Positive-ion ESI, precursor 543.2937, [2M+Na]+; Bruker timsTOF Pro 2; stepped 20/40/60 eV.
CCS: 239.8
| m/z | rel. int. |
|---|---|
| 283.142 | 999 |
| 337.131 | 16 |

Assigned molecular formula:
C15H20N2O2
What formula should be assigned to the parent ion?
C30H40N4NaO4+
